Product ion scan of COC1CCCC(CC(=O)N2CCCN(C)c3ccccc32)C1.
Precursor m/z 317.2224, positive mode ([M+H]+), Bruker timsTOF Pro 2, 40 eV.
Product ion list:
67.0549=5 [C5H7+] / 79.0548=13 [C6H7+] /
81.0704=54 [C6H9+] / 93.0707=4 [C7H9+] /
95.0861=97 [C7H11+] / 105.0704=6 [C8H9+] /
113.0969=3 [C7H13O+] / 119.0612=3 [C7H7N2+] /
120.0684=4 [C7H8N2+] / 123.0809=13 [C8H11O+] /
133.0769=4 [C8H9N2+] / 135.0922=25 [C8H11N2+] /
148.1001=36 [C9H12N2+] / 161.0713=9 [C9H9N2O+] /
161.1076=3 [C10H13N2+] / 162.1152=7 [C10H14N2+] /
163.1235=100 [C10H15N2+]
